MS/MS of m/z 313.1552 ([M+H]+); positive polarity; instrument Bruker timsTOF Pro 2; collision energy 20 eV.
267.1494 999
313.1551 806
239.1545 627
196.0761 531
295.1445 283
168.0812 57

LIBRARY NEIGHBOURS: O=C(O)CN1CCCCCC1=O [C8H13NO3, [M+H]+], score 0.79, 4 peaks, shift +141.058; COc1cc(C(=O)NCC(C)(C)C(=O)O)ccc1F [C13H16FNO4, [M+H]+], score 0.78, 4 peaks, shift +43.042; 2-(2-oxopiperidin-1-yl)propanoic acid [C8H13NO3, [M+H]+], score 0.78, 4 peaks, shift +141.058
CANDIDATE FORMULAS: C13H23F3N2OS (-1.3 ppm), C18H20N2O3 (+1.7 ppm), C15H21FN2O4 (-2.0 ppm), C13H20F4N2O2 (+5.9 ppm), C16H19F3N2O (+9.5 ppm); 37 CHNOPSFCl formulas within 10 ppm
FORMULA: C18H20N2O3
FRAGMENTS: 295.1445 C18H19N2O2+; 267.1494 C17H19N2O+; 239.1545 C16H19N2+
NEUTRAL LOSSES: H2O (water) to 295.1445; CH2O2 (formic acid (or H2O + CO)) to 267.1494
SMILES: c1(C(=O)O)cc(C(=O)N(C)C(CC)Cc2ccccc2)ccn1
